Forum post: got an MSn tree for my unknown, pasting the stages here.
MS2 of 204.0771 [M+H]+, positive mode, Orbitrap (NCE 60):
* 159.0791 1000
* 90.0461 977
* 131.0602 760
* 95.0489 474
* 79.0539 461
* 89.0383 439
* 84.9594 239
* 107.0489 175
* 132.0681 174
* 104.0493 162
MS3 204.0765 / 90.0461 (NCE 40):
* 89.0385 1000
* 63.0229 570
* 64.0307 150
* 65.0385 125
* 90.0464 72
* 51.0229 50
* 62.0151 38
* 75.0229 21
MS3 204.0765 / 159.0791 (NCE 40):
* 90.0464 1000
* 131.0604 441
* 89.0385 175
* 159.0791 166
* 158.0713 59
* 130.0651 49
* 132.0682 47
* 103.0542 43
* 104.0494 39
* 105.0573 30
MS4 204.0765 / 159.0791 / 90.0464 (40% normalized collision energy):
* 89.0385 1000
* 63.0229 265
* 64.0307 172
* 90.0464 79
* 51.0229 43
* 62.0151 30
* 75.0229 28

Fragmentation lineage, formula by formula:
C10H10N3O2+, minus C3H4N3O2 gives C7H6+
C10H10N3O2+, minus CHO2 gives C9H9N3+, minus C2H3N3 gives C7H6+
- So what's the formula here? C10H9N3O2
- Best-matching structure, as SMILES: O=C(O)Cc1ccc(-n2cnnc2)cc1
